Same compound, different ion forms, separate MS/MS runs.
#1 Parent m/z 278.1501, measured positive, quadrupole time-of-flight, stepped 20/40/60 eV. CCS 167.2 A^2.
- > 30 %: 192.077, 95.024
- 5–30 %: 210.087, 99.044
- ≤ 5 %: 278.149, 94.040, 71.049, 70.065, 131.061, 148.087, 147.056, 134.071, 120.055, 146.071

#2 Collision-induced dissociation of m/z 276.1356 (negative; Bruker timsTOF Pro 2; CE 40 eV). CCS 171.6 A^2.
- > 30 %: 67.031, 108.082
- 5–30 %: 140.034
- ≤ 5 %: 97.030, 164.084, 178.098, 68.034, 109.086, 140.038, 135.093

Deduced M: 277.1428 from 278.1501 as [M+H]+; 277.1429 from 276.1356 as [M-H]-.
Suggest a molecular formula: C14H19N3O3. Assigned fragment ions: from the [M+H]+ precursor, 210.087 C9H12N3O3+; 192.077 C9H10N3O2+; 99.044 C5H7O2+; 95.024 C4H3N2O+; 94.040 C4H4N3+. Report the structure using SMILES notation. O=C(NC1CC(C(=O)O)C1)c1ccnn1C1CCCC1.
